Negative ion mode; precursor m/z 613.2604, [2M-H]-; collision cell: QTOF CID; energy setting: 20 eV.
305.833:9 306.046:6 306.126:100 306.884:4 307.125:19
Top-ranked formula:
C15H18FN3O3
Elemental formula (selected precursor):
C30H35F2N6O6-
Suggested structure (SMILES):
Cn1nc(C(=O)NC(C)(CO)Cc2ccccc2F)cc1O
